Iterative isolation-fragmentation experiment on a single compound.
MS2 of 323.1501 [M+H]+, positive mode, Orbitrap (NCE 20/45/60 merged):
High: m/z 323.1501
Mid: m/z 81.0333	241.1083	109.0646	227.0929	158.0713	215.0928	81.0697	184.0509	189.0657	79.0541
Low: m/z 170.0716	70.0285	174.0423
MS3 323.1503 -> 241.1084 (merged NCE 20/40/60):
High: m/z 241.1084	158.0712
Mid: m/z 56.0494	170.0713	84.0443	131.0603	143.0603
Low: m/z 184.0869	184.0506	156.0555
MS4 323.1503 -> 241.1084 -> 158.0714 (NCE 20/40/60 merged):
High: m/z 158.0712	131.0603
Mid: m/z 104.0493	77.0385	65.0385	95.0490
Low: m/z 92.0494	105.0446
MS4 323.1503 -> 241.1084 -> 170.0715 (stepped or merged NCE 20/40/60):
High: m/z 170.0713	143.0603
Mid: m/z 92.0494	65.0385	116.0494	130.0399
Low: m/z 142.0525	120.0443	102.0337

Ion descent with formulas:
C18H19N4O2+ -(C5H6O)-> C13H13N4O+ -(C4H5NO)-> C9H8N3+
C18H19N4O2+ -(C5H6O)-> C13H13N4O+ -(C3H5NO)-> C10H8N3+
1. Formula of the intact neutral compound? C18H18N4O2
2. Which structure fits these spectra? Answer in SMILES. CC(Cc1ccco1)N1CC(O)=C(c2nc3ccccc3[nH]2)C1=N
